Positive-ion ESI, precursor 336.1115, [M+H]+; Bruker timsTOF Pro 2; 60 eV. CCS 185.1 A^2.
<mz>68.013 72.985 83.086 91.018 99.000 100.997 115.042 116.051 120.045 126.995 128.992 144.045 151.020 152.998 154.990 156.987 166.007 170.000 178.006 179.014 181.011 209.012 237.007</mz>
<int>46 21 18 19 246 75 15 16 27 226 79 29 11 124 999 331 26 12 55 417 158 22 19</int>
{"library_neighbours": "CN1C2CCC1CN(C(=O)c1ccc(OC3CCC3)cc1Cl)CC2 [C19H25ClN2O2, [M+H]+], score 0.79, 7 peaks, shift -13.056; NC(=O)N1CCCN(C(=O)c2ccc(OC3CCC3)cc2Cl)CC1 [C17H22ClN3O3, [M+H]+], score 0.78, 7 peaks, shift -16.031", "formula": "C16H18ClN3O3", "precursor_ion": "C16H19ClN3O3+", "rdbe": "9", "smiles": "O=C(Cc1noc(-c2ccc(O)c(Cl)c2)n1)NC1CCCCC1", "name": "2-[5-(3-chloro-4-hydroxyphenyl)-1,2,4-oxadiazol-3-yl]-N-cyclohexylacetamide"}
